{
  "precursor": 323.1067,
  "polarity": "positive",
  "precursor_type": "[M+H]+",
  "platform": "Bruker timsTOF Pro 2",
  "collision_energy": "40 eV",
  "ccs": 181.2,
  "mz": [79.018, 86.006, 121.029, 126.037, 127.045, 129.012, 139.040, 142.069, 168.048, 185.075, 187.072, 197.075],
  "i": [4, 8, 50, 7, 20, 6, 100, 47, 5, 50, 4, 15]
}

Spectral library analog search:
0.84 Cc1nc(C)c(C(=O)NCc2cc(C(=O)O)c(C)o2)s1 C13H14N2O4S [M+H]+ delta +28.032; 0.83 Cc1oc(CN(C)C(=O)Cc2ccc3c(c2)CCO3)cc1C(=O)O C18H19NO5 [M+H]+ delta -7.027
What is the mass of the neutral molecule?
322.0987
Candidate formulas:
C15H16ClFN4O (-0.8 ppm), C15H18N2O4S (+2.2 ppm), C10H22ClF2N2O3P (-9.4 ppm), C11H22Cl2F2N2O2 (-10.0 ppm); 71 CHNOPSFCl formulas within 10 ppm
Identify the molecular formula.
C15H18N2O4S
Single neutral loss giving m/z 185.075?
C7H6O3
What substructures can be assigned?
carboxylic acid; amide; furan; thiazole
Give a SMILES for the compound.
Cc1oc(CNC(=O)c2scnc2C(C)(C)C)cc1C(=O)O
